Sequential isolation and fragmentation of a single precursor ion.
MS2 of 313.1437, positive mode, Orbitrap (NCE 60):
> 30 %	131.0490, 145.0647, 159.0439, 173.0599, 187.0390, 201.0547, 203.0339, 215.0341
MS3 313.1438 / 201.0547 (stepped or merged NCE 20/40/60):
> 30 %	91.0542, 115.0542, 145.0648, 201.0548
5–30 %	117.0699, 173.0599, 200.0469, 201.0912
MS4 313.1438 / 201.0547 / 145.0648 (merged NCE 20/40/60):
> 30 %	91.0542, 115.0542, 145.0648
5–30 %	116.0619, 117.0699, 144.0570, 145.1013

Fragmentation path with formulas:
C19H21O4+, minus C7H12O gives C12H9O3+, minus C2O2 gives C10H9O+
{"adduct": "[M+H]+", "formula": "C19H20O4", "class": "Phenylpropanoids and polyketides > Coumarins and derivatives > Pyranocoumarins", "smiles": "C=CC(C)(C)c1c2c(c(O)c3ccc(=O)oc13)C=CC(C)(C)O2", "name": "nor-Dentatin"}
